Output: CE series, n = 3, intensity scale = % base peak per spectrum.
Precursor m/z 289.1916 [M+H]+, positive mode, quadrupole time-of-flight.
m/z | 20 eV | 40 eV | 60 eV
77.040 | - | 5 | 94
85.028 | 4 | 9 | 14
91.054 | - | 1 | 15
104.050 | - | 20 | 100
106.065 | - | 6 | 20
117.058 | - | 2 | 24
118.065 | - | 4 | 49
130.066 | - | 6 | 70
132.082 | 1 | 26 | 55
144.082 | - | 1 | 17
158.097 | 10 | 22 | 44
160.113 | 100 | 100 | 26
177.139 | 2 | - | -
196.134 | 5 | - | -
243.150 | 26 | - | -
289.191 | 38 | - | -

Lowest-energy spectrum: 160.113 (C11H14N+) on top. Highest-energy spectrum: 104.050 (C7H6N+) on top.
Question: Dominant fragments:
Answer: 243.150 C15H19N2O+; 160.113 C11H14N+; 158.097 C11H12N+; 144.082 C10H10N+; 132.082 C9H10N+; 130.066 C9H8N+; 118.065 C8H8N+; 117.058 C8H7N+
Question: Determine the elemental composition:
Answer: C17H24N2O2
Question: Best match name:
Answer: 2-ethoxy-N-(1-phenylpiperidin-3-yl)cyclopropane-1-carboxamide
Question: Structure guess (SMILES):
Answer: C1(OCC)CC1C(=O)NC1CCCN(c2ccccc2)C1
